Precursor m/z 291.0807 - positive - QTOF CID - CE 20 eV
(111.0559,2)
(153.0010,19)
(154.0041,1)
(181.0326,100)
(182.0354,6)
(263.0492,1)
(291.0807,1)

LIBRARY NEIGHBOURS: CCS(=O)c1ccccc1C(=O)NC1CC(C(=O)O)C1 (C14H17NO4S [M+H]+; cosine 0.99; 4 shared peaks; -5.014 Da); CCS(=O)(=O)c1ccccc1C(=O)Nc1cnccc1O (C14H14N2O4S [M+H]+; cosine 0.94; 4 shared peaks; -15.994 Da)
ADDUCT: [M+H]+
NEUTRAL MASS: 290.0725
CANDIDATE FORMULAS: C9H17F2O6P (+1.2 ppm), C19H11FO2 (-3.0 ppm), C14H14N2O3S (+3.1 ppm), C11H13ClF2N4O (-4.0 ppm), C10H14N2O8 (-5.5 ppm); 54 CHNOPSFCl formulas within 10 ppm
FORMULA: C14H14N2O3S
FRAGMENTS: 181.0326 C9H9O2S+, 153.0010 C7H5O2S+
SMILES: CCS(=O)c1ccccc1C(=O)Nc1ncccc1O
